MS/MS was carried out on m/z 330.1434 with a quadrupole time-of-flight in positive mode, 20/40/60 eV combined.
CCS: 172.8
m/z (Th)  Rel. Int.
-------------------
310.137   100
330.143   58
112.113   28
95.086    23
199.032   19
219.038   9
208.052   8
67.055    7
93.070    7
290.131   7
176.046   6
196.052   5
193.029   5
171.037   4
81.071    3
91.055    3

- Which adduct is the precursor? [M+H]+
- Identify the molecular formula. C15H18F3N3O2
- Substructure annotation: methoxy; urea; pyridine; pyrrolidine; trifluoromethyl
- Any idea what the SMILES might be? COc1ccc(NC(=O)N2CCC(C3CC3)C2)c(C(F)(F)F)n1
